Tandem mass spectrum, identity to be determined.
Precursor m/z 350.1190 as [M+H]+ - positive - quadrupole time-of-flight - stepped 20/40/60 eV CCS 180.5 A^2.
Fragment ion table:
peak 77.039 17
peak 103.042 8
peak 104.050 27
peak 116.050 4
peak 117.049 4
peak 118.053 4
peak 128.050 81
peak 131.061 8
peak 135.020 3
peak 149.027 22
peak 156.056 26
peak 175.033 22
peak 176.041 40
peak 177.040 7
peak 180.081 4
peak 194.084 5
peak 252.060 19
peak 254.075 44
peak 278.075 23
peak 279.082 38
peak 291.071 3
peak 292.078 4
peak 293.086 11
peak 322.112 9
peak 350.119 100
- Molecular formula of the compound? C17H15N7S
- Assigned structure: c1cccc(-n2c(SCc3nnn(C)n3)nnc2-c2ccccc2)c1
- Name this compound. 5-{[(4,5-diphenyl-4H-1,2,4-triazol-3-yl)sulfanyl]methyl}-2-methyl-2H-1,2,3,4-tetrazole
